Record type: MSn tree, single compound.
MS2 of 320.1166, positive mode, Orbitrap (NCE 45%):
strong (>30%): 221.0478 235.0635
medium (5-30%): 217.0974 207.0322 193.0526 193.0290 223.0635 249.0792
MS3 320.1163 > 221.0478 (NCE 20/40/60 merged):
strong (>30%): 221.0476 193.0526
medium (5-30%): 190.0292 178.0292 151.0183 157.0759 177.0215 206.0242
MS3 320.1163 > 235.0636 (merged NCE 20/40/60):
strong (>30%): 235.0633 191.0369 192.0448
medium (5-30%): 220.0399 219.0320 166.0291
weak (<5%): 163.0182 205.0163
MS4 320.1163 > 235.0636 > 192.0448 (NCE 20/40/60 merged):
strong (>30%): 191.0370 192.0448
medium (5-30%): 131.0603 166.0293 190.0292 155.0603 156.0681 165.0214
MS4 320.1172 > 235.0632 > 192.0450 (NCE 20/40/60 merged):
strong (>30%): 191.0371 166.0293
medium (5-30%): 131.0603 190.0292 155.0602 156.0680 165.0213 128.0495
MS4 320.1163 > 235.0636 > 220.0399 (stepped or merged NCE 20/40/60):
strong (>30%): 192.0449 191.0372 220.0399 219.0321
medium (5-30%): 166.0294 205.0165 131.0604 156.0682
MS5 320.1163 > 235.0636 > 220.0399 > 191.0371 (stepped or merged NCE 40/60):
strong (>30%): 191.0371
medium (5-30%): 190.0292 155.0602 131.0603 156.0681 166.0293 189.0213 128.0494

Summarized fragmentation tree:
C16H19ClN3O2+ -(C5H9NO)-> C11H10ClN2O+
C16H19ClN3O2+ -(C4H7NO)-> C12H12ClN2O+ -(C2H3O)-> C10H9ClN2+
C16H19ClN3O2+ -(C4H7NO)-> C12H12ClN2O+ -(C2H3O)-> C10H9ClN2+
C16H19ClN3O2+ -(C4H7NO)-> C12H12ClN2O+ -(CH3)-> C11H9ClN2O+ -(CHO)-> C10H8ClN2+
How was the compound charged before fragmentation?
[M+H]+
Write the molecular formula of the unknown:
C16H18ClN3O2
Which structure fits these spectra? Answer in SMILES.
COc1ccc2ncc(Cl)c(N(C)CC(=O)NC3CC3)c2c1
